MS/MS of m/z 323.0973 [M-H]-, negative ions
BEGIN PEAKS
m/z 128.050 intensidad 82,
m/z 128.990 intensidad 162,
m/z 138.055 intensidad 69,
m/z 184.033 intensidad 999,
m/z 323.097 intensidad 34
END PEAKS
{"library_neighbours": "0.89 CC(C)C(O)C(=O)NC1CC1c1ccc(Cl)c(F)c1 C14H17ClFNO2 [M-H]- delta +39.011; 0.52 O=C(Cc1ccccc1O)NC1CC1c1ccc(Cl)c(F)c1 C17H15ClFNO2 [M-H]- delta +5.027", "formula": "C16H18ClFN2O2", "fragments": "184.033 C9H8ClFN-; 128.990 C6H3ClF-; 128.050 C9H6N-", "groups": "alcohol, urea, benzene ring, aryl fluoride, aryl chloride", "name": "3-[(1R,2S)-2-(4-chloro-3-fluorophenyl)cyclopropyl]-1-[(1S,4R)-4-(hydroxymethyl)cyclopent-2-en-1-yl]urea", "smiles": "O=C(NC1C=CC(CO)C1)NC1CC1c1ccc(Cl)c(F)c1", "instrument": "Bruker timsTOF Pro 2", "collision_energy": "20/40/60 eV combined", "ccs": "181.4"}
